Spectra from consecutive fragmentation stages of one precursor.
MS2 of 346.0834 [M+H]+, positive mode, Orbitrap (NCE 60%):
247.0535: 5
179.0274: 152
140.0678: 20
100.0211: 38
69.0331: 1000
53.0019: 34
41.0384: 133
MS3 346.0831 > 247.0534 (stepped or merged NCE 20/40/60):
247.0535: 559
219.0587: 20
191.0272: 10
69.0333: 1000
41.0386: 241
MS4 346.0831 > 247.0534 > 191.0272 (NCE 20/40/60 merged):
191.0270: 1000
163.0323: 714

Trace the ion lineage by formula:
C14H15F3N3O2S+ -(C2H4F3N)-> C12H11N2O2S+ -(C3H4O)-> C9H7N2OS+
Neutral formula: C14H14F3N3O2S
Tentative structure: CC(Cn1nc(-c2cccs2)ccc1=O)C(=O)NCC(F)(F)F
